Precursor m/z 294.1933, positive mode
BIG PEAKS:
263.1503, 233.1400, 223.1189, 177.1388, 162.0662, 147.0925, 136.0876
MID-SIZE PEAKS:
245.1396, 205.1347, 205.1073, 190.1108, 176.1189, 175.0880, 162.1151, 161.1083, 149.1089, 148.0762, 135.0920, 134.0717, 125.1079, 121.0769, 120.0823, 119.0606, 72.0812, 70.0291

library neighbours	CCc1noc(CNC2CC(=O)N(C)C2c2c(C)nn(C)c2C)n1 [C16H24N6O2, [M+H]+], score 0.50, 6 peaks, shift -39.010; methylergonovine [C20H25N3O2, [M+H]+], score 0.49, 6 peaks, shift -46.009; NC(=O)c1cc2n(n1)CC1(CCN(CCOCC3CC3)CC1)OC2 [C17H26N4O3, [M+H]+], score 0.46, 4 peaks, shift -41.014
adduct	[M+H]+
neutral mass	293.1852
candidate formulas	C14H23N5O2 (+2.9 ppm), C14H31NOS2 (+4.5 ppm), C13H27NO6 (+7.5 ppm), C11H27N5O2S (-8.6 ppm); 9 CHNOPSFCl formulas within 10 ppm
formula	C14H23N5O2
fragments	263.1503 C13H19N4O2+, 233.1400 C12H17N4O+, 223.1189 C10H15N4O2+, 176.1189 C10H14N3+, 162.1151 C10H14N2+, 162.0662 C8H8N3O+, 136.0876 C7H10N3+, 72.0812 C4H10N+
neutral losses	CH5N (methylamine) to 263.1503
smiles	CC1CN(c2ccc(C(=O)NCCO)nn2)CC(C)N1C
instrument	Bruker timsTOF Pro 2
collision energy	40 eV
ccs	175.3
